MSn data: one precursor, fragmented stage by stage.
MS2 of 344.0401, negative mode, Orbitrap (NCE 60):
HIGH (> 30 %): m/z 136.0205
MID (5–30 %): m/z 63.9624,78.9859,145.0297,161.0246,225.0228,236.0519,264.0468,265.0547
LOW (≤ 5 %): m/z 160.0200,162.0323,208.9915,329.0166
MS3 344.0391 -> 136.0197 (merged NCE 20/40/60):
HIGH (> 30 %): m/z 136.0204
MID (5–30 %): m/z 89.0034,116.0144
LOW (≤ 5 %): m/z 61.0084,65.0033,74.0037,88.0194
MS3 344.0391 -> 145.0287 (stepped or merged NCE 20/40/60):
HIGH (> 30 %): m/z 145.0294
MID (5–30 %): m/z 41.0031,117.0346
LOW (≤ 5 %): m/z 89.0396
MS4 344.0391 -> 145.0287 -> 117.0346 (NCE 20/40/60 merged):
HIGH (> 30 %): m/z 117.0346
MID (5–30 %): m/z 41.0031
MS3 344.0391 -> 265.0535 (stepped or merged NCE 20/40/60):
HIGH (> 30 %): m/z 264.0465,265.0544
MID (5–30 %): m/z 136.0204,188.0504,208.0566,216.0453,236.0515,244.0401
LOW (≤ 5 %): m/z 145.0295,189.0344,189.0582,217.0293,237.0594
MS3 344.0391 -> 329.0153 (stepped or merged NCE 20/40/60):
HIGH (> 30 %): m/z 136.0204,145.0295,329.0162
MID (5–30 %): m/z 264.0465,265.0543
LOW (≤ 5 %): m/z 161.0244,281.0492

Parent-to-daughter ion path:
C17H11FNO4S- -(C8H6FNO2S)-> C9H5O2- -(CO)-> C8H5O-
C17H11FNO4S- -(CH3O2S)-> C16H8FNO2-
C17H11FNO4S- -(CH3)-> C16H8FNO4S-
adduct: [M-H]-
formula: C17H12FNO4S
smiles: CS(=O)(=O)c1ccc(Oc2cc(F)cc(C#N)c2)c2c1C(=O)CC2
